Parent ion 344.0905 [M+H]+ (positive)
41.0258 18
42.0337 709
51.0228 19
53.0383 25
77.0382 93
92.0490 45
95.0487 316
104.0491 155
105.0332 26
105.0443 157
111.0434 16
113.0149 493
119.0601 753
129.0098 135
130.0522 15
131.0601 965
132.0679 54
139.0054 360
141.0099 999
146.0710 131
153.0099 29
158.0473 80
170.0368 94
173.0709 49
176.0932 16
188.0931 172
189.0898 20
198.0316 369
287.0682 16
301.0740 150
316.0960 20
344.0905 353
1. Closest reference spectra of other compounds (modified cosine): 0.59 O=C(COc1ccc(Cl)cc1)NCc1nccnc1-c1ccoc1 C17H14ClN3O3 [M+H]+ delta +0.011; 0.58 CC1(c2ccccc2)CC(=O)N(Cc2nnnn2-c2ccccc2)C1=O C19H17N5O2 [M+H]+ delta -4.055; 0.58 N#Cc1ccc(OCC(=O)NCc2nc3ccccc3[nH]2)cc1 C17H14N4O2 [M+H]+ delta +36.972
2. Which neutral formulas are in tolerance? C16H14ClN5O2 (-1.1 ppm), C13H14F5NO4 (-3.1 ppm), C12H15FN5O4P (-3.9 ppm); 43 CHNOPSFCl formulas within 5 ppm
3. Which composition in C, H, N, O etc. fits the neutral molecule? C16H14ClN5O2
4. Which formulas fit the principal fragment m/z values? 198.0316 C9H9ClNO2+, 141.0099 C7H6ClO+, 113.0149 C6H6Cl+, 95.0487 C6H7O+, 42.0337 C2H4N+
5. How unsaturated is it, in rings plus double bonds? 12
6. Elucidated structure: O=C(COc1ccc(Cl)cc1)NCc1nnnn1-c1ccccc1
7. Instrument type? Orbitrap ID-X
8. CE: merged NCE 20/30/60
